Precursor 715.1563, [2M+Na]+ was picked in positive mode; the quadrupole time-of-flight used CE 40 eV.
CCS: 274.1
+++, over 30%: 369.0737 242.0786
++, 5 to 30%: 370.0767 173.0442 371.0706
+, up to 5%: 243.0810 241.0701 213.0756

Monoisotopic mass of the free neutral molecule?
346.0833
Write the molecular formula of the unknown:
C16H15ClN4O3
